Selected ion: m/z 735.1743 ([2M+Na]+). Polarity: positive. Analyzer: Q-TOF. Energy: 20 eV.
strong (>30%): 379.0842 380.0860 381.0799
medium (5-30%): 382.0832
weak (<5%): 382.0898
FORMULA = C19H17ClN2O3
